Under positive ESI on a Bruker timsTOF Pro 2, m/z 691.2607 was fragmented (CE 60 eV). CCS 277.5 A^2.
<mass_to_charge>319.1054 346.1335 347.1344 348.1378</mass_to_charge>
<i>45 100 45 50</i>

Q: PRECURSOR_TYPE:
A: [2M+H]+
Q: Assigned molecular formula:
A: C16H19N5O2S
